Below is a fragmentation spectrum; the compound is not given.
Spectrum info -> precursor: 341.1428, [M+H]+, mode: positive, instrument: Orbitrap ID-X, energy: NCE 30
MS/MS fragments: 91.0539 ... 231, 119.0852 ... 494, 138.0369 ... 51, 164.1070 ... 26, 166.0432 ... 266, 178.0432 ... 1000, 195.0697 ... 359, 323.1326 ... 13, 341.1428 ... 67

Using [M+H]+, the arithmetic 341.1428 - 1.0073 gives 340.1355 Da for M.
31 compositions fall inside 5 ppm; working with C18H20N4OS (-0.8 ppm; RDBE 11).
Observed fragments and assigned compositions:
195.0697 C8H11N4S+, loss of C10H10O
178.0432 C8H8N3S+, loss of C10H13NO
166.0432 C7H8N3S+, loss of C11H13NO
119.0852 C9H11+, loss of C9H10N4OS
91.0539 C7H7+, loss of C11H14N4OS; benzyl/tropylium
Parts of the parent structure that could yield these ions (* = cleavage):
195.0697 *NCCc1csc(-n2cccn2)n1
178.0432 *CCc1csc(-n2cccn2)n1
166.0432 *Cc1csc(-n2cccn2)n1
119.0852 *C(CC)c1ccccc1
Assigned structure c1sc(-n2cccn2)nc1CCNC(=O)C(CC)c1ccccc1; molecular formula C18H20N4OS.
